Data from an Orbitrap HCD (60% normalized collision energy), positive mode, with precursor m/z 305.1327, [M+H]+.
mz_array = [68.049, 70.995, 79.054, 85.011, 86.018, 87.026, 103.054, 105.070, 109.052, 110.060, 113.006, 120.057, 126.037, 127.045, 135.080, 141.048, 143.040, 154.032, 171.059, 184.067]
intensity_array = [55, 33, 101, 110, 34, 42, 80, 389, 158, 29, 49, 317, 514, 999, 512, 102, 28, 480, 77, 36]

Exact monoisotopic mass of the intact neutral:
304.1245
Ion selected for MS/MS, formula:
C16H21N2O2S+
Major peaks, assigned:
154.032 C7H8NOS+, 141.048 C6H9N2S+, 135.080 C9H11O+, 127.045 C6H9NS+, 126.037 C6H8NS+, 120.057 C8H8O+, 105.070 C8H9+, 79.054 C6H7+
Calculated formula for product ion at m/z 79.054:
C6H7+
Which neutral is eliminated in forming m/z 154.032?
C9H13NO
Best-fit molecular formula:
C16H20N2O2S
Double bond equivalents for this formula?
8
Structural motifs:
amide, methoxy, benzene ring, thiazole
Structure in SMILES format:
COc1ccc(CCNC(=O)Cc2sc(C)nc2C)cc1
